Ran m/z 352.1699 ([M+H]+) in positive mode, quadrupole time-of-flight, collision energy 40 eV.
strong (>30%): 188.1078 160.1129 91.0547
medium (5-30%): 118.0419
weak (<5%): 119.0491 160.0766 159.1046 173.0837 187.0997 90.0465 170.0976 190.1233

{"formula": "C17H25N3O3S", "groups": "amide, tertiary amine, sulfonamide, benzene ring, piperazine, pyrrolidine", "smiles": "CS(=O)(=O)N1CCN(Cc2ccc(C(=O)N3CCCC3)cc2)CC1"}
